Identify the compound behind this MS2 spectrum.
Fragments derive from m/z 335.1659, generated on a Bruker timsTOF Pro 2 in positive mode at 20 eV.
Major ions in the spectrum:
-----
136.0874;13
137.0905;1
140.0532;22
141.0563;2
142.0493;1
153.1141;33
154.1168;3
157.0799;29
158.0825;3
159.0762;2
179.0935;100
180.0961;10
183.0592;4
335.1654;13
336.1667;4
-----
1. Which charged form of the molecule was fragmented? [M+H]+
2. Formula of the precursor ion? C15H23N6OS+
3. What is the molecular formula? C15H22N6OS
4. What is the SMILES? CCC(NC(=O)NC1CCCn2nc(C)nc21)c1nc(C)cs1
